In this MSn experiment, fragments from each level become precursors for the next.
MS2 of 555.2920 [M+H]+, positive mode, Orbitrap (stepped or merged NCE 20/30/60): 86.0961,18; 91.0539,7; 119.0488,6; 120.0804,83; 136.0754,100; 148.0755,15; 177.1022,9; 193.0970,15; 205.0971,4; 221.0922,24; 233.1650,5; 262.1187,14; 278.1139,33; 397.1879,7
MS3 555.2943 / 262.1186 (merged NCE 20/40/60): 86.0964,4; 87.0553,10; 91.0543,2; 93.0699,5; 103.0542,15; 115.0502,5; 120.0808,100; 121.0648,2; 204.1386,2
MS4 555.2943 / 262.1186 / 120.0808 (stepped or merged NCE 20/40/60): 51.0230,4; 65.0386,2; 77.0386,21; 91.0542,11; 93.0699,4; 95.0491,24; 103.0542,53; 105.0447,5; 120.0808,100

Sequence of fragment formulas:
C28H39N6O6+, minus C15H23N3O3 gives C13H16N3O3+, minus C5H6N2O3 gives C8H10N+
{"formula": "C28H38N6O6", "name": "Leu-Enkephalin amide", "smiles": "CC(C)CC(NC(=O)C(Cc1ccccc1)NC(=O)CNC(=O)CNC(=O)C(N)Cc1ccc(O)cc1)C(N)=O"}
